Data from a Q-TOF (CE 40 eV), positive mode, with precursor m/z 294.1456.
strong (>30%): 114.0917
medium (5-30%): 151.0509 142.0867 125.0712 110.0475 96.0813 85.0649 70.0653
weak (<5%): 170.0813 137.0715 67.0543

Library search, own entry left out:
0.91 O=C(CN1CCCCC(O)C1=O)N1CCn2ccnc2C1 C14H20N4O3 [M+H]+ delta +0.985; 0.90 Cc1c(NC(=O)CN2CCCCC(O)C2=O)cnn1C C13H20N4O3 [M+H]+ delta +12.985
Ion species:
[M+H]+
Computed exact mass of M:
293.1376
Formulas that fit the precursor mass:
C14H25ClFNS (+1.0 ppm), C11H20FN3O5 (-1.3 ppm), C14H19N3O4 (+2.6 ppm), C14H22ClF2NO (+8.6 ppm), C11H23N3O4S (-8.9 ppm); 21 CHNOPSFCl formulas within 10 ppm
Write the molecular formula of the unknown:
C14H19N3O4
What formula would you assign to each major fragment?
125.0712 C6H9N2O+, 114.0917 C6H12NO+, 85.0649 C5H9O+
What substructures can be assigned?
amide; lactam; alcohol; methoxy; pyridine
Structural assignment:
COc1ccc(NC(=O)CN2CCCCC(O)C2=O)cn1
Any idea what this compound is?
2-(3-hydroxy-2-oxoazepan-1-yl)-N-(6-methoxypyridin-3-yl)acetamide
